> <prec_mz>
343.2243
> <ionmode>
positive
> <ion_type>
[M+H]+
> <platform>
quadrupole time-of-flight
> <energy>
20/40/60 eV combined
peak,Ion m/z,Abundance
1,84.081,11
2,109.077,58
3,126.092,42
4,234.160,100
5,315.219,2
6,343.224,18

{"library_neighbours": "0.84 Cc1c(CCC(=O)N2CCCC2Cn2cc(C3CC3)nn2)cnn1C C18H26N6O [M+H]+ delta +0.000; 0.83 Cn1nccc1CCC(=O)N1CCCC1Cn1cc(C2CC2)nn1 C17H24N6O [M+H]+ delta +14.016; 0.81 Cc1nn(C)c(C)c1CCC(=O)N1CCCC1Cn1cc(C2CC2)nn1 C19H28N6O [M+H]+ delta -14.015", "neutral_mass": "342.2168", "formula": "C18H26N6O", "precursor_ion": "C18H27N6O+", "fragments": "234.160 C13H20N3O+, 126.092 C7H12NO+, 109.077 C6H9N2+", "smiles": "C1CCC(Cn2cc(C3CC3)nn2)N1C(=O)CCc1c(C)n[nH]c1C"}
